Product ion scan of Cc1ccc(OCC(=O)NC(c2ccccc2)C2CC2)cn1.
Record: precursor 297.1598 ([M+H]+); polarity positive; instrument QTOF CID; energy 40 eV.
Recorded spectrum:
STRONG (> 30 %): 110.061 [C6H8NO+] | MEDIUM (5–30 %): 91.055 [C7H7+]; 131.086 [C10H11+] | WEAK (≤ 5 %): 116.063 [C9H8+]; 129.070 [C10H9+]; 150.056 [C8H8NO2+]; 167.082 [C8H11N2O2+]
CCS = 171.5
